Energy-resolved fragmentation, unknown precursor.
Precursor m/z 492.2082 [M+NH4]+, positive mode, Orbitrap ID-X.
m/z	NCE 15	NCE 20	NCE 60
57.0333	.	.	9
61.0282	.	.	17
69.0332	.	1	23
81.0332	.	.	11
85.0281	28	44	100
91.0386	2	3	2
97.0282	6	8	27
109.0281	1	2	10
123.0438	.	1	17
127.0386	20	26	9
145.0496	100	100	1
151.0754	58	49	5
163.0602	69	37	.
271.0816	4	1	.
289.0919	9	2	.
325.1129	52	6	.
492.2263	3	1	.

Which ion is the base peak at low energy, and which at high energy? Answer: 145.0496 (C6H9O4+) and 85.0281 (C4H5O2+), respectively.
1. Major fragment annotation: 325.1129 C12H21O10+, 163.0602 C6H11O5+, 151.0754 C9H11O2+, 145.0496 C6H9O4+, 127.0386 C6H7O3+, 123.0438 C7H7O2+, 109.0281 C6H5O2+, 97.0282 C5H5O2+
2. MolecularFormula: C21H30O12
3. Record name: beta-D-Glucopyranoside, 2-hydroxy-4-(2-propen-1-yl)phenyl 6-O-beta-D-glucopyranosyl-
4. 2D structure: C=CCc1ccc(OC2OC(COC3OC(CO)C(O)C(O)C3O)C(O)C(O)C2O)c(O)c1
